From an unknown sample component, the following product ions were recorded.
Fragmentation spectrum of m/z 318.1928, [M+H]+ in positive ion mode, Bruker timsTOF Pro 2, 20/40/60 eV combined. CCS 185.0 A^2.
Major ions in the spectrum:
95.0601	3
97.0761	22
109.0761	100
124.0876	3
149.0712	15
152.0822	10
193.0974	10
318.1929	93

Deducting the [M+H]+ adduct from the precursor gives 318.1928 - 1.0073 = 317.1855 Da.
Within 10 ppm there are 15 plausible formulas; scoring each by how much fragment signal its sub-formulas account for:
C16H23N5O2 +1.1 ppm, 100%
C11H24ClN9 +3.8 ppm, 100%
C14H22F3N5 +8.8 ppm, 94%
Equally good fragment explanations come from C16H23N5O2 and C11H24ClN9. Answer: C16H23N5O2, with +1.1 ppm error and RDBE 8.
So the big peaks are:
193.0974 C10H13N2O2+, loss of C6H11N3
152.0822 C7H10N3O+, loss of C9H14N2O
149.0712 C8H9N2O+, loss of C8H15N3O
109.0761 C6H9N2+, loss of C10H15N3O2
97.0761 C5H9N2+, loss of C11H15N3O2
The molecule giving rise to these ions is O=C(NCc1cnc(C)n1C)c1nn(C)c2c1CC(C)OC2C (C16H23N5O2).
